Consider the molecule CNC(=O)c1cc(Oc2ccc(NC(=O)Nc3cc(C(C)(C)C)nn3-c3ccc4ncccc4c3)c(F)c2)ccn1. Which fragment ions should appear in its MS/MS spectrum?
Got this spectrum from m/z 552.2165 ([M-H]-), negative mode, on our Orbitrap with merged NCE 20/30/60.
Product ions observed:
125.028 <127> 155.061 <86> 182.048 <91> 183.056 <166> 240.077 <462> 260.083 <913> 265.145 <1000> 552.217 <170>
